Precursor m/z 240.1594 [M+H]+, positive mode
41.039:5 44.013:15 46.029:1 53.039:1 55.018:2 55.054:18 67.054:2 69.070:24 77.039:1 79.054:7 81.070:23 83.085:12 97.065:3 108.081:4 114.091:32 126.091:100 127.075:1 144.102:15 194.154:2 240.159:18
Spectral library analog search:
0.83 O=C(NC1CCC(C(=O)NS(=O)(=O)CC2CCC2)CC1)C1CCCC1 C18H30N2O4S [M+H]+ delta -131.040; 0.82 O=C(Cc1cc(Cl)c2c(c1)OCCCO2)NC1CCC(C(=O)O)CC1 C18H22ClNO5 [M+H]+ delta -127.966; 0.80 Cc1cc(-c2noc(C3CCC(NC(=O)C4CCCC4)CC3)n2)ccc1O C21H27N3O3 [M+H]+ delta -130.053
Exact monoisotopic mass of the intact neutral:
239.1521
Give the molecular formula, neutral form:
C13H21NO3
Mass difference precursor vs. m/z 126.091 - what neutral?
C6H10O2
Elucidated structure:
O=C(O)C1CCC(NC(=O)C2CCCC2)CC1
Instrument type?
Orbitrap ID-X, MSn scans merged into one pseudo-MS2
Energy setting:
stepped or merged NCE 20/30/40/60
